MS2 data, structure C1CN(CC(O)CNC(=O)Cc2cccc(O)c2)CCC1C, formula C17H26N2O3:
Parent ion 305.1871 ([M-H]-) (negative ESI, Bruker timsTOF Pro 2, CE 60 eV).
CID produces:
strong (>30%): 107.0505 [C7H7O-]
medium (5-30%): 106.0417 [C7H6O-] 92.0266 [C6H4O-] 79.0556 [C6H7-]
weak (<5%): 133.0305 [C8H5O2-] 77.0393 [C6H5-]
Collision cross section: 174.2
